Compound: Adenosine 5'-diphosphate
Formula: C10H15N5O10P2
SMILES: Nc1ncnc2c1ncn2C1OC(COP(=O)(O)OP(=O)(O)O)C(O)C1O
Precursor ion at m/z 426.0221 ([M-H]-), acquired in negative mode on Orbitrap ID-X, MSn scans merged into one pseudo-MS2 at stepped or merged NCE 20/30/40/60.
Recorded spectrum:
strong (>30%): 78.959 134.047 158.925 426.021
medium (5-30%): 107.036 328.044 408.010 92.025 272.956
weak (<5%): 65.014 96.969 346.054
